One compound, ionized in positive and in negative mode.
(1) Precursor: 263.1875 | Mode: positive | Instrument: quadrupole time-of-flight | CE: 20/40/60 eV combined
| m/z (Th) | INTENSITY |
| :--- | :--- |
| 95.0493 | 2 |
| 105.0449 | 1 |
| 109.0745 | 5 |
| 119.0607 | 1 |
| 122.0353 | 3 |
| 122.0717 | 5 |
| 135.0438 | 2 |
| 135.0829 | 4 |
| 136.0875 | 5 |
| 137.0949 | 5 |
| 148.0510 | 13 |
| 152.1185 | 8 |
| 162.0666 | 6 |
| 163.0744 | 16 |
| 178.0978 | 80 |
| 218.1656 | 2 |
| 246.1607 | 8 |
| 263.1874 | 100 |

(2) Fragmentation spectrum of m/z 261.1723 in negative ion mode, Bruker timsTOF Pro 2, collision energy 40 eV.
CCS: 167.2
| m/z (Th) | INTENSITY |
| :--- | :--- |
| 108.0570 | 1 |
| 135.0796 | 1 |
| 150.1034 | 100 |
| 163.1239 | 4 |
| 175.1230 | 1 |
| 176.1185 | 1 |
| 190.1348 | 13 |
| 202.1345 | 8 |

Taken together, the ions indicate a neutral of 262.1802 from 263.1875 as [M+H]+, 262.1796 from 261.1723 as [M-H]-.
Which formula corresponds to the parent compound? C14H22N4O. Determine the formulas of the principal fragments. from the [M-H]- precursor, 202.1345 C12H16N3-, 190.1348 C11H16N3-, 163.1239 C10H15N2-, 150.1034 C8H12N3-. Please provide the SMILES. CC(C)(C)c1nccc(NC2CCCC2C(N)=O)n1.
